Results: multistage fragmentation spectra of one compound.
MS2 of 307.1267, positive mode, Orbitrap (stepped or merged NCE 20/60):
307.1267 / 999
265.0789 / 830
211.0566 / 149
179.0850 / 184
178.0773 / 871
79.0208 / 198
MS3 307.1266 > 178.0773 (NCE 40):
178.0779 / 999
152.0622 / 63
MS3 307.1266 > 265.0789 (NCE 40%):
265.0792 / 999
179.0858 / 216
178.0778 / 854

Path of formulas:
C19H19N2S+ -(C5H9N2S)-> C14H10+
C19H19N2S+ -(C3H6)-> C16H13N2S+
How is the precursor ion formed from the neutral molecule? [M+H]+. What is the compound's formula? C19H18N2S. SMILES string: C1=C(c2ccc(-c3ccccc3)cc2)N2CCCCN=C2S1.
